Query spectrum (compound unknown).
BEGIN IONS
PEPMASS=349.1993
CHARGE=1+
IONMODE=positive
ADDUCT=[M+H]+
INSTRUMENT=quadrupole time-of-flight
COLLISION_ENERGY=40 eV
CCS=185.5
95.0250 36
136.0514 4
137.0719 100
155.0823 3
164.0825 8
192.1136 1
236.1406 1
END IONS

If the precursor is [M+H]+, then M = 349.1993 - 1.0073 = 348.1920 Da.
Of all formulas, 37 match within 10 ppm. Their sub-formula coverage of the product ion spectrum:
C16H24N6O3 +3.0 ppm, 100%
C10H25N10O2P +5.9 ppm, 100%
C17H33O3PS +9.3 ppm, 100%
Tie-break: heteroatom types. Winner C16H24N6O3 (+3.0 ppm, RDBE 8); runner-up C10H25N10O2P needs more element kinds.
The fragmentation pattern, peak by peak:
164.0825 C8H10N3O+, loss of C8H15N3O2
137.0719 C7H9N2O+, loss of C9H16N4O2
136.0514 C6H6N3O+, loss of C10H19N3O2
95.0250 C4H3N2O+, loss of C12H22N4O2
For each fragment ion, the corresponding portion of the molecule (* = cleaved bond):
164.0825 *CN(*)C(=O)c1cn(C(C)C)cn1
137.0719 *C(=O)c1cn(C(C)C)cn1
95.0250 *C(=O)c1cn(*)cn1
Record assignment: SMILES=CCn1c(C2CC(OC)CN2C(=O)c2cn(C(C)C)cn2)n[nH]c1=O; formula=C16H24N6O3
